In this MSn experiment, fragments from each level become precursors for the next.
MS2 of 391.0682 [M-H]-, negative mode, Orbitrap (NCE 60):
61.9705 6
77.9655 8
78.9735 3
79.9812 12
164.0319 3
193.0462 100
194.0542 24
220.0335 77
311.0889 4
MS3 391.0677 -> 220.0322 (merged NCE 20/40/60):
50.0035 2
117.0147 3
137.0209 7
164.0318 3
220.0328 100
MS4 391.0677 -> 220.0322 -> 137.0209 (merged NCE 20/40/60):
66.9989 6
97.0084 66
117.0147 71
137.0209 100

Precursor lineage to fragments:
C17H13F2N4O3S- -(C7H9NO2S)-> C10H4F2N3O-
formula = C17H14F2N4O3S
smiles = NS(=O)(=O)Cc1ccc(C(=O)Nc2cc(-c3cc(F)cc(F)c3)[nH]n2)cc1
